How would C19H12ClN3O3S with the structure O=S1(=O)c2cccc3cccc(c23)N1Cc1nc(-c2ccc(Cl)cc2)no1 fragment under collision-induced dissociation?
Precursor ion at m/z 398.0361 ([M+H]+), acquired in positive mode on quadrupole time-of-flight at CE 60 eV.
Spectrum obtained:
```
126.0471 22
127.0549 1000
154.0658 231
172.0215 52
173.0296 118
218.0276 22
```
